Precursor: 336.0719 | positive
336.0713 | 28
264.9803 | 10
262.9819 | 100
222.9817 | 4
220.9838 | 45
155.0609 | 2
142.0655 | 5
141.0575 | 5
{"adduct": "[M+H]+", "formula": "C15H18BrN3O", "smiles": "C(C)(C)N(C)C(=O)NCc1cc2cccnc2cc1Br", "instrument": "Bruker timsTOF Pro 2", "collision_energy": "stepped 20/40/60 eV", "ccs": "174.4"}
